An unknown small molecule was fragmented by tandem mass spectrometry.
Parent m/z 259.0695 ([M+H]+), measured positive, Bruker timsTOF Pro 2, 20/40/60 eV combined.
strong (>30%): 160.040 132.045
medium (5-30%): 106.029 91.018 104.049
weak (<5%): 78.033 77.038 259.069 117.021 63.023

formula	C11H9F3N2O2
groups	amide; benzene ring; trifluoromethyl
smiles	Cc1nc2c(C(=O)NCC(F)(F)F)cccc2o1
name	2-methyl-N-(2,2,2-trifluoroethyl)-1,3-benzoxazole-4-carboxamide
